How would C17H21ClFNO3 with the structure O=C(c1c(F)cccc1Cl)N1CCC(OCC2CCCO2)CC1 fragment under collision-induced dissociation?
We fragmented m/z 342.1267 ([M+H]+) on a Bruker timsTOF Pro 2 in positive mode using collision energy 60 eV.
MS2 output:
108.985  6 (C6H2Cl+); 128.991  30 (C6H3ClF+); 156.985  100 (C7H3ClFO+)
